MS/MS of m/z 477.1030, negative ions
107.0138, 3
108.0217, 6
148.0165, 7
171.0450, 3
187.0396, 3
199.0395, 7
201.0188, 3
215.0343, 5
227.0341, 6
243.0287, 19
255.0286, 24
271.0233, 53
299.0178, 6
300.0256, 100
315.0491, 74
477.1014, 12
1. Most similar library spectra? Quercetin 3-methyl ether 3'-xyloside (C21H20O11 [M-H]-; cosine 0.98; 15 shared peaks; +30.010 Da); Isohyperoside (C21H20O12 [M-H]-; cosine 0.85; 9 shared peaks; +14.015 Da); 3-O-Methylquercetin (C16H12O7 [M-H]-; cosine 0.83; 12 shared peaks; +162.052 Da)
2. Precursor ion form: [M-H]-
3. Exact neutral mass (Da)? 478.1111
4. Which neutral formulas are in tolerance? C22H22O12 (-1.8 ppm), C22H24ClF4O3P (+3.1 ppm), C20H22ClF3N2O6 (-3.3 ppm), C12H24Cl2F4N6O5 (-3.9 ppm); 221 CHNOPSFCl formulas within 5 ppm
5. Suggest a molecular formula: C22H22O12
6. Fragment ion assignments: 315.0491 C16H11O7-, 300.0256 C15H8O7-, 271.0233 C14H7O6-, 255.0286 C14H7O5-, 148.0165 C8H4O3-
7. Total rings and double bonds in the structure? 12
8. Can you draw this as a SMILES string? COc1c(-c2ccc(O)c(OC3OC(CO)C(O)C(O)C3O)c2)oc2cc(O)cc(O)c2c1=O
9. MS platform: Orbitrap ID-X, MSn scans merged into one pseudo-MS2
10. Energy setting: merged NCE 20/30/40/60
